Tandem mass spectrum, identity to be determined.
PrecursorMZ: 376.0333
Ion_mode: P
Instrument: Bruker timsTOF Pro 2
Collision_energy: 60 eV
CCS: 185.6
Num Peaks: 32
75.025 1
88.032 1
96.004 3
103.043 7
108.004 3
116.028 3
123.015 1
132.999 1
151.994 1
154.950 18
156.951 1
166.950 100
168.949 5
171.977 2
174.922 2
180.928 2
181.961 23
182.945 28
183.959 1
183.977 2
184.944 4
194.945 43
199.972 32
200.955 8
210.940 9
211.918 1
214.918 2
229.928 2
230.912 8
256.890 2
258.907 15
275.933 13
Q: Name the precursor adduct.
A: [M+H]+
Q: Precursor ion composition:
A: C13H19BrN3O3S+
Q: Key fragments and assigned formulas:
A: 258.907 C8H4BrO3S+; 194.945 C8H4BrO+; 166.950 C7H4Br+
Q: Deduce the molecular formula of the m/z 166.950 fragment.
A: C7H4Br+
Q: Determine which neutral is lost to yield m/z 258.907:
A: C5H15N3
Q: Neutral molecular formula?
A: C13H18BrN3O3S
Q: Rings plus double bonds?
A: 6
Q: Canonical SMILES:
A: Cc1c(C(=O)N(C)C2CCNC2)cc(Br)cc1S(N)(=O)=O
